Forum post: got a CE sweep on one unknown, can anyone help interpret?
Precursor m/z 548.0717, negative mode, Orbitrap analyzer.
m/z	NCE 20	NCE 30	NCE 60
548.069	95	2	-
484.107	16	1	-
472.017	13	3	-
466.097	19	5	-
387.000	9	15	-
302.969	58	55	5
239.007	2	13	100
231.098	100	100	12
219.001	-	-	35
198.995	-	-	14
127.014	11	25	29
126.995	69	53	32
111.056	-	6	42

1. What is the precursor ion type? [M-H]-
2. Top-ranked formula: C21H22ClF2N3O8S
3. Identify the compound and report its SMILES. COCCOC(=O)N1CCN(S(=O)(=O)c2cc(F)c(Oc3ccc(Cl)cc3)c(F)c2)C(C(=O)NO)C1
